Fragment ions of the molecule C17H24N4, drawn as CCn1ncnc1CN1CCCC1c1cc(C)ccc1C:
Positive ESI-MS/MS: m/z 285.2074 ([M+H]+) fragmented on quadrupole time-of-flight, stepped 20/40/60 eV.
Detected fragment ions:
91.0548 92 / 98.0720 61 / 105.0705 72 / 117.0705 54
119.0862 560 / 129.0704 158 / 131.0861 87 / 144.0937 129
159.1174 261 / 171.1174 90 / 188.1442 999 / 285.2083 93
